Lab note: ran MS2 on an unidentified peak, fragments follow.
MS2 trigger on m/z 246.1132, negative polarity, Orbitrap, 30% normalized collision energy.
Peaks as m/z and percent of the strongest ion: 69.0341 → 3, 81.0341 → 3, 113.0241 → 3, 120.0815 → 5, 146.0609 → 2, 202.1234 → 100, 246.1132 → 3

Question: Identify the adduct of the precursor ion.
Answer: [M-H]-
Question: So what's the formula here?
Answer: C14H17NO3
Question: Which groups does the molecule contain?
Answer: carboxylic acid; lactam; benzene ring
Question: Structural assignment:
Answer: Cc1ccc(N2CC(C(=O)O)CCC2=O)cc1C
